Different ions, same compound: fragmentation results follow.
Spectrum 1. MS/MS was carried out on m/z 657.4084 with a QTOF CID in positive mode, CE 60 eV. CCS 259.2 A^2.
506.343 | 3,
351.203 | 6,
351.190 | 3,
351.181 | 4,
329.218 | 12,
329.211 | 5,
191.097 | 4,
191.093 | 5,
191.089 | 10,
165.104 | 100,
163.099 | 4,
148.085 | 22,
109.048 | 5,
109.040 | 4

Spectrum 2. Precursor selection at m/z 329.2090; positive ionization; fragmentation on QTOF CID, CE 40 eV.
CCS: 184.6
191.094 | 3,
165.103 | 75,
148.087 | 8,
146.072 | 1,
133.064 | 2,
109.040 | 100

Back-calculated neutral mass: 328.2006 from 657.4084 as [2M+H]+, 328.2017 from 329.2090 as [M+H]+.
1. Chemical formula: C17H24N6O
2. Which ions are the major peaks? from the [M+H]+ precursor, 165.103 C9H13N2O+, 148.087 C8H10N3+, 109.040 C5H5N2O+
3. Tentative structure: Cc1c(C(=O)N2CCCC2c2ccc(N)nn2)cnn1CC(C)C
